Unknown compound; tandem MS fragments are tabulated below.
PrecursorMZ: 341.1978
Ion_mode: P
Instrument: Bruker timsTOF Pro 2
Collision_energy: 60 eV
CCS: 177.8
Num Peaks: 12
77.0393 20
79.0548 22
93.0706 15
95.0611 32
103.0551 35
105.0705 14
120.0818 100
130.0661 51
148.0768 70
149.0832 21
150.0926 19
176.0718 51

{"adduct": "[M+H]+", "neutral_mass": "340.1899", "precursor_ion": "C19H25N4O2+", "fragments": "176.0718 C10H10NO2+, 150.0926 C9H12NO+, 148.0768 C9H10NO+, 130.0661 C9H8N+, 120.0818 C8H10N+, 95.0611 C5H7N2+", "formula": "C19H24N4O2", "rdbe": "10", "groups": "amide; pyridine; piperidine; pyrazole", "smiles": "Cn1cc(C2CCCN(C(=O)c3cc(=O)[nH]c4c3CCCC4)C2)cn1"}
